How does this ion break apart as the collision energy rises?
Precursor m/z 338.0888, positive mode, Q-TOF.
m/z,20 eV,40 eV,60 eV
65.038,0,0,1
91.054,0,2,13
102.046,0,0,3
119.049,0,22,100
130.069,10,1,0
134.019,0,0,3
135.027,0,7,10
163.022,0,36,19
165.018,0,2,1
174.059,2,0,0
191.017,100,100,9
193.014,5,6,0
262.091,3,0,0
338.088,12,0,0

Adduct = [M+H]+
Formula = C16H19NO3S2
Smiles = Cc1ccc(-c2ccc(C(=O)N3CCS(=O)C(C)(C)C3)s2)o1
